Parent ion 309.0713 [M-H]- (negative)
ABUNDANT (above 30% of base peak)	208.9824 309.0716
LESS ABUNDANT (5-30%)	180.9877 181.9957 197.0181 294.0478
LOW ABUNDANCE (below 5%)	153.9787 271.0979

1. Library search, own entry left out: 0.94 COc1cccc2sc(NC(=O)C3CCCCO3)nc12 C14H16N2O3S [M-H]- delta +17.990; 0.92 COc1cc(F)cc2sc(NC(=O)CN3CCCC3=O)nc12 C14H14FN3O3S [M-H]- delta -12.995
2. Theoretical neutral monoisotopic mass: 310.0787
3. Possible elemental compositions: C14H15FN2O3S (-0.5 ppm), C11H19ClF4OS (+1.5 ppm), C9H18N4O4S2 (+5.3 ppm); 65 CHNOPSFCl formulas within 10 ppm
4. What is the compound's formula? C14H15FN2O3S
5. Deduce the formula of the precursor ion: C14H14FN2O3S-
6. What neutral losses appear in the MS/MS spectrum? CH3 (a methyl radical) to 294.0478
7. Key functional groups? amide, methoxy, benzene ring, thiazole, aryl fluoride
8. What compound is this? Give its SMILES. COc1cc(F)cc2sc(NC(=O)C3CCCCO3)nc12
9. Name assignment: N-(6-fluoro-4-methoxy-1,3-benzothiazol-2-yl)oxane-2-carboxamide
10. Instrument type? Bruker timsTOF Pro 2
11. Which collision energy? 20/40/60 eV combined
12. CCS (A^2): 229.8
